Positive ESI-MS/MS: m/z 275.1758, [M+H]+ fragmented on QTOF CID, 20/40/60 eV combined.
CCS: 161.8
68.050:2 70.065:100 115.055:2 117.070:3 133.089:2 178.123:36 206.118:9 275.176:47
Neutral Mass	274.1681
Candidate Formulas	C9H22N8S (-1.1 ppm), C16H22N2O2 (+1.4 ppm), C11H23ClN6 (+4.6 ppm); 8 CHNOPSFCl formulas within 10 ppm
Formula	C16H22N2O2
Diagnostic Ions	70.065 = pyrrolinium (proline/pyrrolidine immonium)
Smiles	Cc1ccccc1C1CN(C(=O)C2CCCN2)CCO1
